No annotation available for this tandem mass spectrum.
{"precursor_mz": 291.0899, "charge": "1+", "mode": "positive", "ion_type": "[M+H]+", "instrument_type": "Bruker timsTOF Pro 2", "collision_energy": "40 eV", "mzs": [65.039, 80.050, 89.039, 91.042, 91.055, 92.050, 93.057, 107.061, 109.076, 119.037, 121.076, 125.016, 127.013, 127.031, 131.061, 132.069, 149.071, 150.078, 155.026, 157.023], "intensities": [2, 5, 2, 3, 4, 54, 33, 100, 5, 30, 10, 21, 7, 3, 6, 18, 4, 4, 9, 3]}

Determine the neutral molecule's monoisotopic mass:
290.0822
Formula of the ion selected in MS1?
C15H16ClN2O2+
Which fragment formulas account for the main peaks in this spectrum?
155.026 C8H8ClO+; 132.069 C8H8N2+; 131.061 C8H7N2+; 125.016 C7H6Cl+; 121.076 C7H9N2+; 107.061 C6H7N2+; 93.057 C6H7N+; 92.050 C6H6N+
From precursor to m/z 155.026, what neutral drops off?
C7H8N2O
Write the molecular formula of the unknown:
C15H15ClN2O2
Q: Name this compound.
2-(4-chloro-2-methylphenoxy)-N-[(pyridin-2-yl)methyl]acetamide
Translate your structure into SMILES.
Cc1cc(Cl)ccc1OCC(=O)NCc1ccccn1
